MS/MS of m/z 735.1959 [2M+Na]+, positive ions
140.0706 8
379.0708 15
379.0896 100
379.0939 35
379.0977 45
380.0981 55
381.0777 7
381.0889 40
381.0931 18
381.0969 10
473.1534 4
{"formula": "C18H17ClN4O2", "smiles": "O=C(Nc1cccc(Cl)c1N1CCOCC1)c1cccc2cn[nH]c12", "instrument": "Bruker timsTOF Pro 2", "collision_energy": "40 eV", "ccs": "259.4"}
